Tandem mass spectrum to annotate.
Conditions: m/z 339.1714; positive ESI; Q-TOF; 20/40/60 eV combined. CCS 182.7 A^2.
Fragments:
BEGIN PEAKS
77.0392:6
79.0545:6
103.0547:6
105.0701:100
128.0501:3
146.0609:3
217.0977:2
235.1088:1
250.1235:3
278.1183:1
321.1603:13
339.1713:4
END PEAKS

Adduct [M+H]+ -> M = 339.1714 - 1.0073 = 338.1641 Da
Neutral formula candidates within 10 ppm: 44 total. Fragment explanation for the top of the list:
C20H22N2O3 +3.2 ppm, 100%
C15H23ClN6O +5.7 ppm, 100%
C14H23N6O2P +6.2 ppm, 99%
Candidate C20H22N2O3 preferred (+3.2 ppm, RDBE 11); candidates such as C15H23ClN6O achieve the same coverage only with more heteroatom kinds.
Proposed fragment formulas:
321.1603 C20H21N2O2+, loss of water (H2O)
105.0701 C8H9+, loss of C12H14N2O3
103.0547 C8H7+, loss of C12H16N2O3
79.0545 C6H7+, loss of C14H16N2O3
77.0392 C6H5+, loss of C14H18N2O3; phenyl
Cleavage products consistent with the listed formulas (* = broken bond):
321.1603 *CCN(Cc1ccc(C)cc1)C(=O)CC1C(=O)Nc2ccccc21
105.0701 *Cc1ccc(C)cc1
103.0547 *Cc1ccc(C)cc1
ID: Cc1ccc(CN(CCO)C(=O)CC2C(=O)Nc3ccccc32)cc1  FORMULA: C20H22N2O3
